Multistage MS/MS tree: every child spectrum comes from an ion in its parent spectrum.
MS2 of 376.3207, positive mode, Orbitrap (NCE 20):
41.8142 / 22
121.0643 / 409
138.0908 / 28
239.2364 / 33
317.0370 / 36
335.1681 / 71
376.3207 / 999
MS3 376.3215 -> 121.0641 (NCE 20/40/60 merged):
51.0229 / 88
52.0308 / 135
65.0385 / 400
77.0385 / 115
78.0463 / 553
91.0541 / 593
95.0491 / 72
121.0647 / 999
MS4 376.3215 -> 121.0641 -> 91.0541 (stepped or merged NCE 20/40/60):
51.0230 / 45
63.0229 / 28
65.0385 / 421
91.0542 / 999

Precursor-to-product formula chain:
C24H42NO2+ -(C16H33NO)-> C8H9O+ -(CH2O)-> C7H7+
Adduct: [M+H]+
Formula: C24H41NO2
Np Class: Fatty acids / Fatty amides
Name: N-(3-Methoxybenzyl)palmitamide
Smiles: CCCCCCCCCCCCCCCC(=O)NCc1cccc(OC)c1
Reported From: Lepidium meyenii
